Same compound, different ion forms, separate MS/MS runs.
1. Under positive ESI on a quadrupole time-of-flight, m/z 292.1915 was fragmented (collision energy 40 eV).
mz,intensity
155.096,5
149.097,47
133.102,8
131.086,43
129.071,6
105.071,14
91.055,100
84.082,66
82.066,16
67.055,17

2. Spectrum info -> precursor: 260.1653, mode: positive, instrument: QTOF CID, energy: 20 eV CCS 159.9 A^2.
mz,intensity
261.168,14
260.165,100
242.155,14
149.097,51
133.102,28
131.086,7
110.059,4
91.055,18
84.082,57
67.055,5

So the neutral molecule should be 291.1842 from 292.1915 as [M+H]+; 291.1842 from 260.1653 as [M+H-CH3OH]+.
{"formula": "C17H25NO3", "fragments": "from the [M+H]+ precursor, 149.097 C10H13O+, 131.086 C10H11+, 91.055 C7H7+, 84.082 C5H10N+, 67.055 C5H7+", "smiles": "COC1(CNC(=O)C(C)(O)C(C)c2ccccc2)CCC1", "name": "2-hydroxy-N-[(1-methoxycyclobutyl)methyl]-2-methyl-3-phenylbutanamide"}
